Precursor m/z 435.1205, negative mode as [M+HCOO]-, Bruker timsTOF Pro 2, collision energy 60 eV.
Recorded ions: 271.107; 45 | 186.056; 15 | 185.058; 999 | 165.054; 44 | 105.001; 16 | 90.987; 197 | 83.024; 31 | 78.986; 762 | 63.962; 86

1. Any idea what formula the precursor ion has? C18H22F3N2O5S-
2. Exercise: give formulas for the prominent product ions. 271.107 C13H14F3N2O-, 185.058 C10H8F3-, 90.987 C2H3O2S-, 83.024 C3H3N2O-, 78.986 CH3O2S-, 63.962 O2S-
3. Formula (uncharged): C17H21F3N2O3S
4. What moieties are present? amide, tertiary amine, benzene ring, trifluoromethyl
5. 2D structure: O=C(NCCN1CCS(=O)(=O)CC1)C1(c2ccc(C(F)(F)F)cc2)CC1
